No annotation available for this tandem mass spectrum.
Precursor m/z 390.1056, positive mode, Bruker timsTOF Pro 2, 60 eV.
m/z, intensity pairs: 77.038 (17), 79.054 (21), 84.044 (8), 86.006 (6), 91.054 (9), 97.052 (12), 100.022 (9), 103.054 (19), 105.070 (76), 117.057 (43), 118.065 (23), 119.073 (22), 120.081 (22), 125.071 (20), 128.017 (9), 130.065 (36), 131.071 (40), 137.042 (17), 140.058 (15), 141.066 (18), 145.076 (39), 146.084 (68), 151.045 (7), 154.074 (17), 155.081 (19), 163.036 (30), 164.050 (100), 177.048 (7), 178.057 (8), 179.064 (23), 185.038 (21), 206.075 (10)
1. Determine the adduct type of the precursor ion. [M+H]+
2. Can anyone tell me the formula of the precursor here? C17H20N5O2S2+
3. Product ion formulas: 185.038 C7H9N2O2S+; 155.081 C7H11N2O2+; 125.071 C6H9N2O+; 120.081 C8H10N+; 119.073 C8H9N+; 118.065 C8H8N+; 105.070 C8H9+; 103.054 C8H7+
4. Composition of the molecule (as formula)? C17H19N5O2S2
5. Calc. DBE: 11
6. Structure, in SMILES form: Cc1cccc(Nc2nnc(SCc3cc(=O)n(C)c(=O)n3C)s2)c1C
